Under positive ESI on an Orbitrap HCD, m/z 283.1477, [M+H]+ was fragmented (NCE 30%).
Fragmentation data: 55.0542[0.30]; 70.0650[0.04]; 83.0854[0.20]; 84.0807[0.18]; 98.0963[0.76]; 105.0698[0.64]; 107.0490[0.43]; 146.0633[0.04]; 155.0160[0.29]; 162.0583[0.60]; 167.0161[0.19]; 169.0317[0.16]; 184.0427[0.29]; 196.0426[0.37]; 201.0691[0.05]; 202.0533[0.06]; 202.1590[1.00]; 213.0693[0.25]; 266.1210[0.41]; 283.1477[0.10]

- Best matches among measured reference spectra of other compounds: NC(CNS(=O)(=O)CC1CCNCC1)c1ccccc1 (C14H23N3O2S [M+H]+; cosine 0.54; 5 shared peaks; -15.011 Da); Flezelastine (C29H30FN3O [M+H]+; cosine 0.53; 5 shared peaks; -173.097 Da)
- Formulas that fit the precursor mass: C14H22N2O2S (+0.8 ppm), C14H19F5 (-1.0 ppm), C13H24ClFO3 (+2.2 ppm), C12H24FO4P (+2.8 ppm), C9H17F3N6O (-4.1 ppm); 11 CHNOPSFCl formulas within 5 ppm
- Elemental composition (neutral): C14H22N2O2S
- Neutral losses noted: H3N (ammonia) to 266.1210
- Any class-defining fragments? 84.0807 = tetrahydropyridinium (piperidine type)
- Can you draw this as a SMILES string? CC1CCCCN1S(=O)(=O)c1ccc(CCN)cc1
